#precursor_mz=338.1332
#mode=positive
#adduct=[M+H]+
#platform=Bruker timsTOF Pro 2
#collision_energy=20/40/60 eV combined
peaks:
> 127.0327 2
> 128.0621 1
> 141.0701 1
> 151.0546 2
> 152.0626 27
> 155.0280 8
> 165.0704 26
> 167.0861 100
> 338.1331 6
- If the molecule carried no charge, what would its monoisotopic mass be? 337.1249
- Precursor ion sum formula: C19H20N3OS+
- Main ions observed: 167.0861 C13H11+, 165.0704 C13H9+, 155.0280 C6H7N2OS+
- State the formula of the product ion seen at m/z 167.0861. C13H11+
- Interpret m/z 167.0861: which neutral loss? C6H9N3OS
- Based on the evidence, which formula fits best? C19H19N3OS
- double_bond_equivalents: 12
- Which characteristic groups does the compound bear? amide; thioether; benzene ring; imidazole
- Enter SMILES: Cn1ccnc1SCC(=O)NC(c1ccccc1)c1ccccc1
